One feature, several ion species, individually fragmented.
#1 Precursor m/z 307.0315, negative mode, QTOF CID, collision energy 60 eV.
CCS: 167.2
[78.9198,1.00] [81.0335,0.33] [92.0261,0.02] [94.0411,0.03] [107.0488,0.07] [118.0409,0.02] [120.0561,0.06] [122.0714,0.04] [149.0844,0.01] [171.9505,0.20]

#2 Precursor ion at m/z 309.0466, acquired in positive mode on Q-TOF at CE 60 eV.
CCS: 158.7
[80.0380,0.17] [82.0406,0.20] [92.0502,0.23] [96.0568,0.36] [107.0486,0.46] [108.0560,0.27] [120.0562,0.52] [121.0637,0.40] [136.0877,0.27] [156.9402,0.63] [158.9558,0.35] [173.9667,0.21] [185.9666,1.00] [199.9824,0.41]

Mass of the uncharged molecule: 308.0388 from 307.0315 as [M-H]-, 308.0393 from 309.0466 as [M+H]+.
Q: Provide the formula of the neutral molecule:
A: C11H13BrN6
Q: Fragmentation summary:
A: from the [M-H]- precursor, 171.9505 C4H3BrN3-; 120.0561 C6H6N3-; 107.0488 C5H5N3-; 81.0335 C3H3N3-; 78.9198 Br-
Q: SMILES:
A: Brc1cnc(N2CCCC(c3nnc[nH]3)C2)nc1
